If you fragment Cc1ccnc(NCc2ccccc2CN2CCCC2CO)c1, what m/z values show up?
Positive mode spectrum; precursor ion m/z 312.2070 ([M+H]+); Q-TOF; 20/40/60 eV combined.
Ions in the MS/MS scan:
77.0399 2
91.0554 3
92.0506 19
103.0553 5
105.0710 17
119.0617 3
182.0972 2
194.0962 2
195.0944 2
204.1393 13
209.1083 15
211.1244 100
312.2076 35
